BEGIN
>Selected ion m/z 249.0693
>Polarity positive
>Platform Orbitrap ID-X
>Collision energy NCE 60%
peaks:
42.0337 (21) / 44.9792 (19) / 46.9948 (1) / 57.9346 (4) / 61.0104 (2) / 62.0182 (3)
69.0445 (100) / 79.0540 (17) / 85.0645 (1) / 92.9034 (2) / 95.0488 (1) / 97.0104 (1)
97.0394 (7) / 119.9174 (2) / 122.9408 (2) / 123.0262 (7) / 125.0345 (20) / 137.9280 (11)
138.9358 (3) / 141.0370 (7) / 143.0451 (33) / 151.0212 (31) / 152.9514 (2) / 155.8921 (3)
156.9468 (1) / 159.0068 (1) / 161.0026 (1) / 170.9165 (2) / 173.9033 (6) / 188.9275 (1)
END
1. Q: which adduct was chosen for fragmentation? [M+H]+
2. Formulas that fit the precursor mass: C6H11F3N2O5 (+0.1 ppm), C12H12N2O2S (+0.3 ppm), C7H15F3N2S2 (-3.4 ppm); 14 CHNOPSFCl formulas within 5 ppm
3. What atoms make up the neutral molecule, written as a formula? C12H12N2O2S
4. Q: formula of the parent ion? C12H13N2O2S+
5. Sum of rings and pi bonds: 8
6. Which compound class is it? Organooxygen compounds / Carbonyl compounds
7. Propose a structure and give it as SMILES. CSc1ccc(C(=O)c2[nH]c(=O)[nH]c2C)cc1
8. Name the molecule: Enoximone
